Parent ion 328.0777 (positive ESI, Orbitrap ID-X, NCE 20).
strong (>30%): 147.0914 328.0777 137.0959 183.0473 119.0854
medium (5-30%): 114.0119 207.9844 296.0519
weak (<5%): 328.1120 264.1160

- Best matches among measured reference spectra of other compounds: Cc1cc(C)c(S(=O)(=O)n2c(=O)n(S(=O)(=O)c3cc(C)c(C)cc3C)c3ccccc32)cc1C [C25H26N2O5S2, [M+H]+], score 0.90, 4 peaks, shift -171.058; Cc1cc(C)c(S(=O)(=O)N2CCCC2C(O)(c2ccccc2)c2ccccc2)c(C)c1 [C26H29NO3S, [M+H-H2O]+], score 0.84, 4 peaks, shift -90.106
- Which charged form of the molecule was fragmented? [M+H]+
- Formula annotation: C13H17N3O3S2
- Main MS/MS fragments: 296.0519 C12H14N3O2S2+, 207.9844 C4H6N3O3S2+, 183.0473 C9H11O2S+, 119.0854 C9H11+, 114.0119 C3H4N3S+
- Structure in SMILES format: COCc1nnc(NS(=O)(=O)c2c(C)cc(C)cc2C)s1
